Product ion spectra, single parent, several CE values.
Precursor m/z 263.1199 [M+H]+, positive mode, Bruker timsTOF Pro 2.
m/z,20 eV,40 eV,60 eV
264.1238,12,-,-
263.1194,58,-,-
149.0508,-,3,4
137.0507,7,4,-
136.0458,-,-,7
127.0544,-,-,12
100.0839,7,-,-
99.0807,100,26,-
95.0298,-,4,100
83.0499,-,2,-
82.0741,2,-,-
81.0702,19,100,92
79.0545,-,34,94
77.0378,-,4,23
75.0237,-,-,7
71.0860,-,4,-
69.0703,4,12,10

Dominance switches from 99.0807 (C6H11O+) to 95.0298 (C6H4F+) across the collision energy range.
Formula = C14H15FN2O2
Name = 3-(3-fluorophenyl)-5-(4-methyloxan-4-yl)-1,2,4-oxadiazole
Smiles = Fc1cccc(-c2noc(C3(C)CCOCC3)n2)c1
